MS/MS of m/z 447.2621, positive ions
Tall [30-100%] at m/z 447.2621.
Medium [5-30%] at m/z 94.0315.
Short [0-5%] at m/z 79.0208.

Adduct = [M+H]+
Candidate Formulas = C13H35FN10O4S (+0.2 ppm), C24H30N8O (+1.3 ppm), C21H36F2N4O2S (+4.7 ppm); 52 CHNOPSFCl formulas within 5 ppm
Formula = C24H30N8O
Instrument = Orbitrap ID-X
Collision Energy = NCE 20
